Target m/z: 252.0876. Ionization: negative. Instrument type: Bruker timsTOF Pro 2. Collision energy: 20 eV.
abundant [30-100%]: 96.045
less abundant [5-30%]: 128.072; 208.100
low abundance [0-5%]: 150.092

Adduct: [M-H]-
Formula: C12H15NO5
Groups: carboxylic acid; amide; furan
Smiles: O=C(O)c1ccc(CNC(=O)C2CCCOC2)o1
